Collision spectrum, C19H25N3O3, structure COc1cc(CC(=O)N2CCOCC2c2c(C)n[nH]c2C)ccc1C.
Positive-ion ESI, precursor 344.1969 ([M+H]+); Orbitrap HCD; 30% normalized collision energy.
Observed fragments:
tall: [86.0599 135.0803 206.1176]
medium: [139.0865 182.1287 344.1963]
short: [44.0494 97.0758 248.1282]
